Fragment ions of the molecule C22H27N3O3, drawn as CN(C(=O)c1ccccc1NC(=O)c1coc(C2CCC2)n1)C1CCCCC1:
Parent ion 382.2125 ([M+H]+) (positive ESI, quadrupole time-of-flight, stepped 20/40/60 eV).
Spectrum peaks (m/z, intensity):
269.093/0.88 <C15H13N2O3+>
242.095/0.03
241.098/0.25 <C14H13N2O2+>
241.062/0.06 <C13H9N2O3+>
213.067/1.00 <C12H9N2O2+>
195.057/0.11 <C12H7N2O+>
142.030/0.02 <C9H4NO+>
114.129/0.21 <C7H16N+>
